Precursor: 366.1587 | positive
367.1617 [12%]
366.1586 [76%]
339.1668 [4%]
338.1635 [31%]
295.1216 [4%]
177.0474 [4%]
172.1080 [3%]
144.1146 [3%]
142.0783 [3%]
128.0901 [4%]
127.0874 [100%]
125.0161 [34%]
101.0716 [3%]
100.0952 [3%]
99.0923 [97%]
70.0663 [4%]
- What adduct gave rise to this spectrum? [M+H]+
- Deduce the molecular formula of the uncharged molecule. C18H24ClN3O3
- Name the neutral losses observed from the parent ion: CO (carbon monoxide) to 338.1635
- Any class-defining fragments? 125.0161 = chlorobenzyl
- Equivalents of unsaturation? 8
- 2D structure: CN1CCN(CC(=O)NC2(Cc3ccc(Cl)cc3)CCOC2)CC1=O
- What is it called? N-{3-[(4-chlorophenyl)methyl]oxolan-3-yl}-2-(4-methyl-3-oxopiperazin-1-yl)acetamide
- MS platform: Bruker timsTOF Pro 2
- Which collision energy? stepped 20/40/60 eV
- Collision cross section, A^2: 186.9
